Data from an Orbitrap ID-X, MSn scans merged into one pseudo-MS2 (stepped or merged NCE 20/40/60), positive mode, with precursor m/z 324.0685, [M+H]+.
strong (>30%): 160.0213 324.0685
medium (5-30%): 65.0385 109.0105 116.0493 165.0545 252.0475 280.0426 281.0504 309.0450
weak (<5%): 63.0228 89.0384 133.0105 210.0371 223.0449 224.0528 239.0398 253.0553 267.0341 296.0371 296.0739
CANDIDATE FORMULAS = C16H15F2NS2 (-0.5 ppm), C6H13F4N7S2 (+0.7 ppm), C18H13NO3S (-1.2 ppm), C9H19ClFNO6S (+2.0 ppm), C11H16ClFN3O3P (+3.2 ppm); 38 CHNOPSFCl formulas within 5 ppm
FORMULA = C18H13NO3S
CLASS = Benzopyrans / 1-benzopyrans
SMILES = CCc1cc2c(=O)c(-c3nc4ccccc4s3)coc2cc1O
